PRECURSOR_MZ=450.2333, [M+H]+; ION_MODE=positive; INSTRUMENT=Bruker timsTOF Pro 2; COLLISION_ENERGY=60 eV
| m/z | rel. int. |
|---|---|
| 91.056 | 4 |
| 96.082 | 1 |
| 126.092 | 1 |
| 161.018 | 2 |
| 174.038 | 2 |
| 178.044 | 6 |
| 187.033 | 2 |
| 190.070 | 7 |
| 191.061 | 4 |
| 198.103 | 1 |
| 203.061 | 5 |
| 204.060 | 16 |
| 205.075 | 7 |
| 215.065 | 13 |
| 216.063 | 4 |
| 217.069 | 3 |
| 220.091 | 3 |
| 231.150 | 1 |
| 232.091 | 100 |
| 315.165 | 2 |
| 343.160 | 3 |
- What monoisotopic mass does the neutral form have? 449.2249
- Report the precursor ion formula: C25H32N5OS+
- Fragment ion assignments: 232.091 C12H14N3S+; 220.091 C11H14N3S+; 215.065 C12H11N2S+; 204.060 C10H10N3S+; 178.044 C8H8N3S+; 91.056 C7H7+
- Composition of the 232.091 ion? C12H14N3S+
- Which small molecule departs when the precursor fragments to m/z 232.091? C13H18N2O
- Do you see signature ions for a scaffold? 91.056 = benzyl/tropylium
- Composition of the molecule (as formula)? C25H31N5OS
- How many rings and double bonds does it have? 13
- Substructures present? amide; tertiary amine; aniline nitrogen; benzene ring; piperidine; thiophene; pyrimidine
- Suggested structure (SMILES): Nc1nc(CN2CCC(C(=O)NCc3ccccc3)CC2)nc2sc3c(c12)CCCCC3
